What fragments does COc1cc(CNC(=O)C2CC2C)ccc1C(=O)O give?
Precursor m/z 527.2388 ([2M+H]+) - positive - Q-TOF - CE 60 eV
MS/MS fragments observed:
165.055 [999] "C9H9O3+" / 246.113 [585] "C14H16NO3+" / 137.060 [183] "C8H9O2+" / 83.049 [43] "C5H7O+"
135.044 [42] "C8H7O2+" / 119.049 [41] "C8H7O+" / 164.069 [33] / 147.044 [24] "C9H7O2+"
